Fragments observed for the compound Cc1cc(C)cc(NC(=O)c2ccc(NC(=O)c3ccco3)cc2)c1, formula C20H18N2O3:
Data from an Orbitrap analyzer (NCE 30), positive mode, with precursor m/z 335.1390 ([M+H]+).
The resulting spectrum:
214.050,100 "C12H8NO3+";335.139,23 "C20H19N2O3+";122.096,9 "C8H12N+";188.071,9 "C11H10NO2+";121.028,9;70.065,2
